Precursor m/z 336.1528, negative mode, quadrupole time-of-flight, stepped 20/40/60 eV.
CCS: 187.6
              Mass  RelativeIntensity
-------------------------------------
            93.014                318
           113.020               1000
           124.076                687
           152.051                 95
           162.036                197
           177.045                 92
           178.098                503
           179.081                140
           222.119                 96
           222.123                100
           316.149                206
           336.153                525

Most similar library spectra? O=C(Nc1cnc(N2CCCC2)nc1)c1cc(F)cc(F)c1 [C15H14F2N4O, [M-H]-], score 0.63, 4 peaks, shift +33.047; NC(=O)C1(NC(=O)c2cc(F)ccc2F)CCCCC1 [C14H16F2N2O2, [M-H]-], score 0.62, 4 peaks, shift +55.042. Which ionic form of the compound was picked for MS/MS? [M-H]-. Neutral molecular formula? C17H21F2N3O2. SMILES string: CC(NC(=O)NCc1nc(C(C)(C)C)co1)c1cccc(F)c1F.
